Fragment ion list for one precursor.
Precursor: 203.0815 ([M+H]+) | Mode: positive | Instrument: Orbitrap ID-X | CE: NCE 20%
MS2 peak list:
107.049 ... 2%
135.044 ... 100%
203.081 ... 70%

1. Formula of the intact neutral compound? C11H10N2O2
2. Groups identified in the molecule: carboxylic acid; benzene ring; imidazole
3. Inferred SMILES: O=C(O)c1ccc(Cn2ccnc2)cc1
